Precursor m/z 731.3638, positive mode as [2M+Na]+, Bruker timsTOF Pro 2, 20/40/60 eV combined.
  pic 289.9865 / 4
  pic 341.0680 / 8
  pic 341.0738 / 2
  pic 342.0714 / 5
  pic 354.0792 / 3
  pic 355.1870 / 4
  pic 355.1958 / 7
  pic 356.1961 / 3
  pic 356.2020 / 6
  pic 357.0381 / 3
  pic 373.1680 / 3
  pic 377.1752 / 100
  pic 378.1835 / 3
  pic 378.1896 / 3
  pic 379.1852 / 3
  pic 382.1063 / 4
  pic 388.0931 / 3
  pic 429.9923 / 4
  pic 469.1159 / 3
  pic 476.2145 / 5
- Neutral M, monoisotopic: 354.1856
- Molecular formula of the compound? C20H23FN4O
